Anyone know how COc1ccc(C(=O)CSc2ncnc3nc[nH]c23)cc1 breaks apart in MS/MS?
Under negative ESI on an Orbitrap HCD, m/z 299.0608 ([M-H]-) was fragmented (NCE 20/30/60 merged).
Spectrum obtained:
over 30%: [149.9994, 164.0149, 299.0589]
5 to 30%: [117.0198, 118.0276, 163.0072]
up to 5%: [122.9887, 167.0159]
